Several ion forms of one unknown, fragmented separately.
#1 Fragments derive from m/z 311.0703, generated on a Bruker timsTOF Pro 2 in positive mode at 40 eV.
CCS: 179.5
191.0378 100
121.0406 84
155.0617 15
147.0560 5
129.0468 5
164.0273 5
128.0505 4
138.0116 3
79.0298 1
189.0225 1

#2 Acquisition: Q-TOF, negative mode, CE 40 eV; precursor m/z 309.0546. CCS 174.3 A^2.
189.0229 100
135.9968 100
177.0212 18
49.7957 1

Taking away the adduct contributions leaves 310.0630 from 311.0703 as [M+H]+; 310.0619 from 309.0546 as [M-H]-.
Formula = C16H11ClN4O
Fragments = from the [M+H]+ precursor, 191.0378 C10H8ClN2+
Smiles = O=C(Nc1cccnc1)c1ccnc(-c2ccc(Cl)cc2)n1
